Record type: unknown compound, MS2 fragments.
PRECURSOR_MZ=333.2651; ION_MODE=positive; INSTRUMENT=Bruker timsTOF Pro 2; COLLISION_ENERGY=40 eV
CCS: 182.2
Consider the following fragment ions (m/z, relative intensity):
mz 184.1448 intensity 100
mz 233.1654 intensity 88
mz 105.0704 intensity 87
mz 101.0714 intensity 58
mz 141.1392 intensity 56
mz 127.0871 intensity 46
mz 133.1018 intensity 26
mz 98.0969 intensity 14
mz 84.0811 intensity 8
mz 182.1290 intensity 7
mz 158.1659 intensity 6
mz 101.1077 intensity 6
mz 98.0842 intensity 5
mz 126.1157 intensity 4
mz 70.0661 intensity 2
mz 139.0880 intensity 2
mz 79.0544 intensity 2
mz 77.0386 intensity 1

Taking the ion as [M+H]+, the neutral mass is 333.2651 - 1.0073 = 332.2578 Da.
Candidate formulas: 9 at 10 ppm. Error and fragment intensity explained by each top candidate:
C19H32N4O +0.6 ppm, 99%
C16H33FN4O2 -2.8 ppm, 59%
C16H36N4OS -9.5 ppm, 59%
C19H32N4O is favoured by the fragmentation data (+0.6 ppm; RDBE 6).
How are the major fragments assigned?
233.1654 C14H21N2O+, loss of C5H12N2
184.1448 C9H18N3O+, loss of C10H15N
141.1392 C8H17N2+, loss of C11H16N2O
133.1018 C10H13+, loss of C9H20N4O
127.0871 C6H11N2O+, loss of C13H22N2
105.0704 C8H9+, loss of C11H24N4O
101.0714 C4H9N2O+, loss of C15H24N2
Bond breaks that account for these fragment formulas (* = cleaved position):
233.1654 *CC(C)NC(=O)NCC(C)c1cccc(C)c1
184.1448 *C(=O)NC(C)CN1CCN(C)CC1
141.1392 *C(C)CN1CCN(C)CC1
133.1018 *CC(C)c1cccc(C)c1
We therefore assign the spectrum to CC(CNC(=O)NC(C)CN1CCN(C)CC1)c1cccc(C)c1, a compound of formula C19H32N4O.
